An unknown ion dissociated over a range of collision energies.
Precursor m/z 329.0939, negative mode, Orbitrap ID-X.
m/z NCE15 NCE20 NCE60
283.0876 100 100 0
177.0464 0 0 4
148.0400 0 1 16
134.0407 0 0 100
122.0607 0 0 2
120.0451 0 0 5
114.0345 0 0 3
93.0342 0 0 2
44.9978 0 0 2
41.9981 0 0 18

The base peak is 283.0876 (C16H12FN2O2-) when the collision energy is low and 134.0407 (C8H5FN-) when it is high.
Precursor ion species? [M+HCOO]-. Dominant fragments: 283.0876 C16H12FN2O2-; 148.0400 C8H6NO2-; 134.0407 C8H5FN-; 41.9981 CNO-. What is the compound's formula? C16H13FN2O2. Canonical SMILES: c1ccc(O)cc1CNC(=O)c1cc2cc(F)ccc2[nH]1.
